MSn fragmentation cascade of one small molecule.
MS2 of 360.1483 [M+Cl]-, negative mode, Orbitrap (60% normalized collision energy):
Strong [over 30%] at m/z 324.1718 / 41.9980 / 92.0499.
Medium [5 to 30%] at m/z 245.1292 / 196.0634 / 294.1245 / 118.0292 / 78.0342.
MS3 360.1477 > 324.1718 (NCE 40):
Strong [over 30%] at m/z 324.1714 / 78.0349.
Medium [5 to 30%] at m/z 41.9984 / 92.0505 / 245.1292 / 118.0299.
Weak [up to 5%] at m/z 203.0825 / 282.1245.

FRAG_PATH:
C19H23ClN3O2- -(ClH)-> C19H22N3O2-
Formula	C19H23N3O2
Smiles	CCCN(CCC)C(=O)c1ccc(NC(=O)c2ccncc2)cc1
Name	N-{4-[(dipropylamino)carbonyl]phenyl}isonicotinamide
